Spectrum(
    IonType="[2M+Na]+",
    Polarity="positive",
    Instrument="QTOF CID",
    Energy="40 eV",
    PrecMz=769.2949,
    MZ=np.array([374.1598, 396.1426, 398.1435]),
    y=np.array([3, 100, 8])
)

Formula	C18H25F2NO3S
